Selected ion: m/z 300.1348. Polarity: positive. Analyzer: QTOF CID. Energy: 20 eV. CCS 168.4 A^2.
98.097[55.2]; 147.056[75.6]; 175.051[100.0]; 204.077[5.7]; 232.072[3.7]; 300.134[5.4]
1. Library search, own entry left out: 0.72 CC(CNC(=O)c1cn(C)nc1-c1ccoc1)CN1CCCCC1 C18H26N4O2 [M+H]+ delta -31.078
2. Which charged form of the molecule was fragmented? [M+H-NH3]+
3. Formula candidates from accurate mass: C9H26ClN6O2P (-0.8 ppm), C16H20N4O3 (+1.7 ppm), C13H21FN4O4 (-1.9 ppm), C12H24F3N2O2P (+4.2 ppm), C14H17FN8 (-6.2 ppm); 36 CHNOPSFCl formulas within 10 ppm
4. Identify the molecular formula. C16H20N4O3
5. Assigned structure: NC(=O)CN(C(=O)Cn1c(=O)[nH]c2ccccc21)C1CCCC1
6. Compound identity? N-(carbamoylmethyl)-N-cyclopentyl-2-(2-oxo-2,3-dihydro-1H-1,3-benzodiazol-1-yl)acetamide
